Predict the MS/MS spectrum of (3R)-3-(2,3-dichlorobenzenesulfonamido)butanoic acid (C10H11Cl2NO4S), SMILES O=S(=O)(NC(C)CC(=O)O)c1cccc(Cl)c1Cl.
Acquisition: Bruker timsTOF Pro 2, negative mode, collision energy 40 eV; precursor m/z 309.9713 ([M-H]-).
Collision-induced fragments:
	77.9660, 54
	159.9729, 53
	187.9574, 10
	223.9350, 100
